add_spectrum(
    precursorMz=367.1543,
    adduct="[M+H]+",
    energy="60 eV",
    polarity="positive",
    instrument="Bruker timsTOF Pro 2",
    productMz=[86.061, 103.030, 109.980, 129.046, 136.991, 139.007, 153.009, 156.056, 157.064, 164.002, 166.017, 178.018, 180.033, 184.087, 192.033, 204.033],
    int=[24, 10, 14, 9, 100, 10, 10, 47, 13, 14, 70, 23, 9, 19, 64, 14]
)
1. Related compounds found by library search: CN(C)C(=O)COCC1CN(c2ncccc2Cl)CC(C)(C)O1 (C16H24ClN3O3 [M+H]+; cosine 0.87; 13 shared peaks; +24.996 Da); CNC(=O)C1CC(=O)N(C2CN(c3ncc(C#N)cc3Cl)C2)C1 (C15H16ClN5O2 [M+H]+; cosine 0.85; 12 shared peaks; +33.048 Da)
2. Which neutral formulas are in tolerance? C14H24ClFN4O4 (0.0 ppm), C17H23ClN4O3 (+3.2 ppm), C13H27ClF3N2O2P (+5.3 ppm); 90 CHNOPSFCl formulas within 10 ppm
3. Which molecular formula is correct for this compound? C17H23ClN4O3
4. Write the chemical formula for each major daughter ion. 192.033 C9H7ClN3+, 166.017 C7H5ClN3+, 156.056 C9H6N3+, 136.991 C6H2ClN2+, 86.061 C4H8NO+
5. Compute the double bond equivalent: 8
6. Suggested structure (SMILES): CN(C)C(=O)COCC1CN(c2ncc(C#N)cc2Cl)CC(C)(C)O1
